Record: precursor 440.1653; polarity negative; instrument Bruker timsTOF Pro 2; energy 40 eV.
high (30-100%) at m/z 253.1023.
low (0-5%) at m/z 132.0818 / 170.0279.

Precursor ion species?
[M-H]-
Determine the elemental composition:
C23H27N3O4S
What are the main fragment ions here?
170.0279 C7H8NO2S-
Precursor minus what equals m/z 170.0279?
C16H18N2O2
Compound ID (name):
N-[1-(1-benzyl-2,5-dioxopyrrolidin-3-yl)piperidin-4-yl]-3-methylbenzene-1-sulfonamide
SMILES:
Cc1cccc(S(=O)(=O)NC2CCN(C3CC(=O)N(Cc4ccccc4)C3=O)CC2)c1
